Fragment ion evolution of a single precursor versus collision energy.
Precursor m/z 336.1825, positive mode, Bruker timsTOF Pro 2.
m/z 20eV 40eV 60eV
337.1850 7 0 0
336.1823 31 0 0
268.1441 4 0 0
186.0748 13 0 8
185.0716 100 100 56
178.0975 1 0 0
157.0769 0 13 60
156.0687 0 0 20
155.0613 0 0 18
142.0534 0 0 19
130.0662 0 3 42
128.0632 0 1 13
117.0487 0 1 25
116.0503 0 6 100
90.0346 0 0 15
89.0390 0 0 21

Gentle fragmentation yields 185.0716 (C11H9N2O+) as the main ion, while stronger fragmentation makes 116.0503 (C8H6N+) the main ion.
ADDUCT	[M+H]+
FORMULA	C19H21N5O
SMILES	Cc1ccnn1-c1ccc(C(=O)N2CCCC(n3cccn3)C2)cc1
